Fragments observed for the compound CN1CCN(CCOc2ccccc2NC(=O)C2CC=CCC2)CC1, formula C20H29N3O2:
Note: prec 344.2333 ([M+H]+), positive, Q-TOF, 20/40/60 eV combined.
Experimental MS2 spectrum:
344.234 93 C20H30N3O2+
127.124 100 C7H15N2+
112.100 6 C6H12N2+
98.084 10 C5H10N2+
97.076 4 C5H9N2+
84.081 33 C5H10N+
81.070 5 C6H9+
79.055 2 C6H7+
70.066 17 C4H8N+
Collision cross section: 181.5
